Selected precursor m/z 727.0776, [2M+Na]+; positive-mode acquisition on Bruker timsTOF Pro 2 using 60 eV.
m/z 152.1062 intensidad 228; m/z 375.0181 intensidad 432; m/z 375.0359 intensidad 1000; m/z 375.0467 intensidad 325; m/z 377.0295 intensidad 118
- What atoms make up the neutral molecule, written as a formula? C17H12N4OS2
- rdbe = 14
